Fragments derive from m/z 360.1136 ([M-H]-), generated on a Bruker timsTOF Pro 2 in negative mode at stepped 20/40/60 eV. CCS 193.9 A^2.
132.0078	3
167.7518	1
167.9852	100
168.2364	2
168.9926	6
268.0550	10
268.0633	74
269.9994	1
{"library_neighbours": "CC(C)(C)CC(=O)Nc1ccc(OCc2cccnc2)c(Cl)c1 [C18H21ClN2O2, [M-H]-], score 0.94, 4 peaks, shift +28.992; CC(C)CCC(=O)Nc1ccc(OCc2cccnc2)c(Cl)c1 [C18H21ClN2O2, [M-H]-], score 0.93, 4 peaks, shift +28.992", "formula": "C18H20ClN3O3", "fragments": "268.0633 C15H11ClN3-, 167.9852 C7H3ClNO2-", "smiles": "c1cc(NC(=O)C(N)C2CCCO2)cc(Cl)c1OCc1cccnc1"}
